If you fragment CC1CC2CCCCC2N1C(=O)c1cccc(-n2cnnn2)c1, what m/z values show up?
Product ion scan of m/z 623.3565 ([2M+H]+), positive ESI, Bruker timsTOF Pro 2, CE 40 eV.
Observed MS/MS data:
<masses>123.117 145.040 162.067 188.083 284.177 312.182</masses>
<heights>0.03 0.13 0.08 0.04 1.00 0.11</heights>
CCS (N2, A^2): 246.3
